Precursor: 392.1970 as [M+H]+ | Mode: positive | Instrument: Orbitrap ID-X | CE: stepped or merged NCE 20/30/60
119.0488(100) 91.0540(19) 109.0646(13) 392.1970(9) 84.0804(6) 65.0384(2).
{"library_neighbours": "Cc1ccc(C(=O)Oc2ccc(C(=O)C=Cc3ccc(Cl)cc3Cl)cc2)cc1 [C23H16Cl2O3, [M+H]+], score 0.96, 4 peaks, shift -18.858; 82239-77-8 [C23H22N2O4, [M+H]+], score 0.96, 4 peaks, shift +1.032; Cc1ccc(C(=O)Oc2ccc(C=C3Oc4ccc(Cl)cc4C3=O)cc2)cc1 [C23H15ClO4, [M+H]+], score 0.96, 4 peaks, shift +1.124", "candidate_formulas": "C23H25N3O3 (+0.3 ppm), C13H31F2N5O2S2 (+2.6 ppm), C14H31ClFN3O6 (+3.0 ppm), C20H32ClF2NS (-3.8 ppm), C16H22FN9O2 (+4.3 ppm); 39 CHNOPSFCl formulas within 5 ppm", "formula": "C23H25N3O3", "smiles": "Cc1ccc(C(=O)N2CCC(NC(=O)Cc3ccc4c(c3)NC(=O)C4)CC2)cc1"}
